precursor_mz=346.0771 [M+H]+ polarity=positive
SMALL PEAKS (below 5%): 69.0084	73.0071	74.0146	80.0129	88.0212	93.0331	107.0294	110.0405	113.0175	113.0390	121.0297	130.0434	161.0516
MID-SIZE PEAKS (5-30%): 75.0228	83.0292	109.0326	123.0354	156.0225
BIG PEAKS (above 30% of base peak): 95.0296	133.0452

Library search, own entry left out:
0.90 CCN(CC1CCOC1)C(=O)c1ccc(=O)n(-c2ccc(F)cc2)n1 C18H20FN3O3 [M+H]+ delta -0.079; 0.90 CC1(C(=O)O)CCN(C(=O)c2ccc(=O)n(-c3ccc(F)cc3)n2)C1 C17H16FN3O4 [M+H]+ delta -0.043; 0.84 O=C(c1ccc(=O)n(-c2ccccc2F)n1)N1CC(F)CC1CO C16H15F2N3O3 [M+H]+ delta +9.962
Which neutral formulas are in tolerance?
C15H9F6N3 (-0.7 ppm), C15H12FN5O2S (+0.7 ppm), C9H15Cl2F2N7O (+4.4 ppm), C14H14ClF6N (-6.0 ppm); 92 CHNOPSFCl formulas within 10 ppm
Which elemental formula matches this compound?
C15H12FN5O2S
What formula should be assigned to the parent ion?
C15H13FN5O2S+
Enter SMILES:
CCc1nnc(NC(=O)c2ccc(=O)n(-c3ccc(F)cc3)n2)s1
Compound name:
N-(5-ethyl-1,3,4-thiadiazol-2-yl)-1-(4-fluorophenyl)-6-oxo-1,6-dihydropyridazine-3-carboxamide
Which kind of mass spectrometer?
Bruker timsTOF Pro 2
Which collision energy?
60 eV
Collision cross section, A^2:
183.4
